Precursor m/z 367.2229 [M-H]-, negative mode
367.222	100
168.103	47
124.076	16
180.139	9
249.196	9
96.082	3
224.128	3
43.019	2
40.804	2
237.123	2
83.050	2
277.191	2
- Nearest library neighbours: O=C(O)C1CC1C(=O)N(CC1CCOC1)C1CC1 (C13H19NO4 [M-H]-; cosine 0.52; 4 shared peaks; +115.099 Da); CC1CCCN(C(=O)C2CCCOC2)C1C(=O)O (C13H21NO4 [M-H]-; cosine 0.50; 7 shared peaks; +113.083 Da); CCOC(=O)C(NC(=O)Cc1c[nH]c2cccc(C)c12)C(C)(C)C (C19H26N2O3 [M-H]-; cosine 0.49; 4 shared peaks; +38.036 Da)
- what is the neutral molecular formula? C19H32N2O5
- Elemental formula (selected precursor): C19H31N2O5-
- What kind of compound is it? Amino acids, peptides, and analogues
- What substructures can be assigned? carboxylic acid; ester; amide; secondary amine; pyrrolidine
- What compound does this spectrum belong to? Perindopril
- Proposed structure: CCCC(NC(C)C(=O)N1C(C(=O)O)CC2CCCCC21)C(=O)OCC
- MS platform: Orbitrap ID-X
- Energy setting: stepped or merged NCE 20/30/60
